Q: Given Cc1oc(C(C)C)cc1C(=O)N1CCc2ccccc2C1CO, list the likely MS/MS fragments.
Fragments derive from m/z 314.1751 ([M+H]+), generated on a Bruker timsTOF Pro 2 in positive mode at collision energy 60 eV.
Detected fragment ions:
81.0708 <100>
151.0760 <75>
79.0552 <73>
128.0628 <44>
91.0551 <40>
105.0704 <37>
109.0653 <31>
115.0550 <30>
117.0703 <26>
127.0553 <25>
129.0700 <24>
77.0392 <23>
